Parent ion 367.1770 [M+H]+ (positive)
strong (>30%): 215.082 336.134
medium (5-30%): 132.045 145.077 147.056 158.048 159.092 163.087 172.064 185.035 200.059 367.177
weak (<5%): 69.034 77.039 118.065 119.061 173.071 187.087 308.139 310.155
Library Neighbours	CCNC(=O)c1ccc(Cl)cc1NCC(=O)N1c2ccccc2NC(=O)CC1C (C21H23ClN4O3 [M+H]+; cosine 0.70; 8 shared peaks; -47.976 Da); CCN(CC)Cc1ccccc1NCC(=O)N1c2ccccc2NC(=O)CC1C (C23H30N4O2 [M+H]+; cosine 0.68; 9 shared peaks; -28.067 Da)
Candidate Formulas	C14H28Cl2N6O (-1.2 ppm), C20H22N4O3 (+1.5 ppm), C11H27N8O2PS (-4.9 ppm), C10H26N10OS2 (-9.6 ppm); 66 CHNOPSFCl formulas within 10 ppm
Formula	C20H22N4O3
Fragments	336.134 C19H18N3O3+; 215.082 C12H11N2O2+; 200.059 C11H8N2O2+; 163.087 C9H11N2O+; 159.092 C10H11N2+; 147.056 C8H7N2O+; 145.077 C9H9N2+; 132.045 C8H6NO+
Name	N-methyl-2-{[2-(2-methyl-4-oxo-2,3,4,5-tetrahydro-1H-1,5-benzodiazepin-1-yl)-2-oxoethyl]amino}benzamide
Smiles	CNC(=O)c1ccccc1NCC(=O)N1c2ccccc2NC(=O)CC1C
Instrument	Bruker timsTOF Pro 2
Collision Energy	stepped 20/40/60 eV
Ccs	186.1
